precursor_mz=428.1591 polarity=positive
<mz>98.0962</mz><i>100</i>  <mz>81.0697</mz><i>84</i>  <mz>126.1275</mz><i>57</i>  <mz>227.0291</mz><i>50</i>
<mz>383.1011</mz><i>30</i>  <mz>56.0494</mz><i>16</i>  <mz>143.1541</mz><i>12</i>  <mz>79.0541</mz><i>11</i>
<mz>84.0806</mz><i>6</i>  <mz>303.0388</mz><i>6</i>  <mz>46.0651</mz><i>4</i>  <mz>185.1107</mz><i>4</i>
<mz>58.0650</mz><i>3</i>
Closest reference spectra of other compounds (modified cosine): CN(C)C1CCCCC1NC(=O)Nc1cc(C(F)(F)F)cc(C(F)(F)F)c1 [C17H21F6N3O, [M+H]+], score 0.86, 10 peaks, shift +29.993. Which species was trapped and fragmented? [M+H]+. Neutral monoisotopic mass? 427.1517. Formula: C18H23F6N3S. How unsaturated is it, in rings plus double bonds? 6. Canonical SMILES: C1(NC(=S)NCc2cc(C(F)(F)F)cc(C(F)(F)F)c2)CCCCC1N(C)C. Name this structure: 1-(3,5-Bis(trifluoromethyl)benzyl)-3-((1S,2S)-2-(dimethylamino)cyclohexyl)thiourea. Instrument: Orbitrap ID-X. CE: 60% (normalized).
